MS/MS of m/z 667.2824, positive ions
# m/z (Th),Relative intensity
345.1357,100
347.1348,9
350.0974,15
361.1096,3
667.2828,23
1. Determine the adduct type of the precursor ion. [2M+Na]+
2. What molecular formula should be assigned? C15H22N4O2S
3. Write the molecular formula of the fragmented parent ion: C30H44N8NaO4S2+
4. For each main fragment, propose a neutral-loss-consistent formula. 345.1357 C15H22N4NaO2S+
5. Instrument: Bruker timsTOF Pro 2
6. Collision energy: 20 eV
7. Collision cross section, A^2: 246.0
